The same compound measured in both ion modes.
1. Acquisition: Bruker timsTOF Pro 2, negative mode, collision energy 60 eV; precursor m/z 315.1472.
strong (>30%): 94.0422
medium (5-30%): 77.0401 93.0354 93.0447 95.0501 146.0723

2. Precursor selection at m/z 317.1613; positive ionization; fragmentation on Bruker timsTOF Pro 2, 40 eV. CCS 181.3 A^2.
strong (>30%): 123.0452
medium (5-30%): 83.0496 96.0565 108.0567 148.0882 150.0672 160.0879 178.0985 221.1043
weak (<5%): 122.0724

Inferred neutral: 316.1545 from 315.1472 as [M-H]-, 316.1540 from 317.1613 as [M+H]+
{"formula": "C16H20N4O3", "fragments": "from the [M+H]+ precursor, 221.1043 C10H13N4O2+; 178.0985 C9H12N3O+; 123.0452 C7H7O2+; 108.0567 C5H6N3+; 96.0565 C4H6N3+", "smiles": "c1(C)cc(C)oc1C(=O)NC1CCOCC1Nc1ccncn1", "name": "3,5-dimethyl-N-[(3S,4S)-3-[(pyrimidin-4-yl)amino]oxan-4-yl]furan-2-carboxamide"}
